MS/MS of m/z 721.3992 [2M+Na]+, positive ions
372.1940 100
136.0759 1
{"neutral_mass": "349.2042", "formula": "C23H27NO2", "fragments": "372.1940 C23H27NNaO2+", "rdbe": "11", "smiles": "O=C(CCCc1ccc2c(c1)-c1ccccc1C2)N1CCC(CO)CC1", "name": "4-(9H-fluoren-3-yl)-1-[4-(hydroxymethyl)piperidin-1-yl]butan-1-one", "instrument": "Bruker timsTOF Pro 2", "collision_energy": "60 eV", "ccs": "258.5"}
